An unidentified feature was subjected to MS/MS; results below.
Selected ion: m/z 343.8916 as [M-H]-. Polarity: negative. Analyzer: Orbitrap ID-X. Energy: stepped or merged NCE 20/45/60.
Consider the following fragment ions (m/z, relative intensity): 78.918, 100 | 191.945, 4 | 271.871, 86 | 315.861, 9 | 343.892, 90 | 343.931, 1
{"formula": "C11H9Br2NO2", "smiles": "c12cc(C(=O)OCC)[nH]c1cc(Br)cc2Br", "name": "ethyl 4,6-dibromo-1H-indole-2-carboxylate"}
